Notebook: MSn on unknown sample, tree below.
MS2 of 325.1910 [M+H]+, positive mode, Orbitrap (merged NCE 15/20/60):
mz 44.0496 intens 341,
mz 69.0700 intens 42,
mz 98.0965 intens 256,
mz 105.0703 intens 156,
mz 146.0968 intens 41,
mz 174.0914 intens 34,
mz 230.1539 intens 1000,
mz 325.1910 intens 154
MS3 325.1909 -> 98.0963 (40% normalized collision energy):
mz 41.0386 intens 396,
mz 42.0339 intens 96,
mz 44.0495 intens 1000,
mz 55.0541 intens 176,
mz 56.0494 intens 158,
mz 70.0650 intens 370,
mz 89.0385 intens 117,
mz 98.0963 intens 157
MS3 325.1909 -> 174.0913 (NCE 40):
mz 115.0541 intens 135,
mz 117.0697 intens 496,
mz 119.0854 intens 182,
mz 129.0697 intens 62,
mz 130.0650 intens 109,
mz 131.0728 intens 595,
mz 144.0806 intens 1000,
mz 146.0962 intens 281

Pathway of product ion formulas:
C20H25N2O2+ -(C14H13NO2)-> C6H12N+
C20H25N2O2+ -(C9H13NO)-> C11H12NO+
formula: C20H24N2O2
smiles: n1ccc(OCC2CCCN(C(=O)Cc3cccc(C)c3)C2)cc1
